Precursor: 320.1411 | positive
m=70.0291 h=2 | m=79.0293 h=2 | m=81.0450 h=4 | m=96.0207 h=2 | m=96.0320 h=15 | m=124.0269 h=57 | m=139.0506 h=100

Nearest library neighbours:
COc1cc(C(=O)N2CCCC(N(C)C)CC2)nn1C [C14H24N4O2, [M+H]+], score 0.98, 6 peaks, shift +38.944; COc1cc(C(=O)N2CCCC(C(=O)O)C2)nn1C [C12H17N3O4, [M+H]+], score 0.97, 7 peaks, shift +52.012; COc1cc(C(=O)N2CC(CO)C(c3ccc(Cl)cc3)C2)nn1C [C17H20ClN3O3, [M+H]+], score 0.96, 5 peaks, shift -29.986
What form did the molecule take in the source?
[M+H]+
What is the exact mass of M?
319.1332
Possible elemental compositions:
C16H18FN3O3 (+1.9 ppm), C13H25ClF3NS (-3.2 ppm), C12H17N9S (+3.3 ppm), C10H20F3N3O5 (-5.3 ppm); 43 CHNOPSFCl formulas within 10 ppm
Q: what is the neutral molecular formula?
C16H18FN3O3
Note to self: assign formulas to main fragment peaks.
139.0506 C6H7N2O2+; 124.0269 C5H4N2O2+; 96.0320 C4H4N2O+; 81.0450 C4H5N2+
Detected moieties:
amide, alcohol, methoxy, benzene ring, pyrrolidine, pyrazole, aryl fluoride
Suggested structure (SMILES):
COc1cc(C(=O)N2CC(O)CC2c2cccc(F)c2)nn1C
Known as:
5-(3-fluorophenyl)-1-(5-methoxy-1-methyl-1H-pyrazole-3-carbonyl)pyrrolidin-3-ol
Which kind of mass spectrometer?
Bruker timsTOF Pro 2
Which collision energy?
60 eV
CCS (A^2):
174.8
